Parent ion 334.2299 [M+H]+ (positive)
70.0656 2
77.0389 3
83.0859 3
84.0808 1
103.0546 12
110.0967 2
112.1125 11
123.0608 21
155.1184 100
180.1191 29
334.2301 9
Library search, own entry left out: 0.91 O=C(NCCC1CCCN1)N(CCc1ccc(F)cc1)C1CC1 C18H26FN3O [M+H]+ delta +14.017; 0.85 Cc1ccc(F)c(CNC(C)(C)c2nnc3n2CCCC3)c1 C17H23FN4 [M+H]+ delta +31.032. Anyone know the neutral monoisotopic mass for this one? 333.2216. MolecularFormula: C19H28FN3O. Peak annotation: 180.1191 C11H15FN+, 155.1184 C8H15N2O+, 123.0608 C8H8F+. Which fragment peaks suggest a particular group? 77.0389 = phenyl. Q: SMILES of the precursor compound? CC1(CNC(=O)N(CCc2ccc(F)cc2)C2CC2)CCNCC1. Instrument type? Bruker timsTOF Pro 2. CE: 20/40/60 eV combined. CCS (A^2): 176.9.
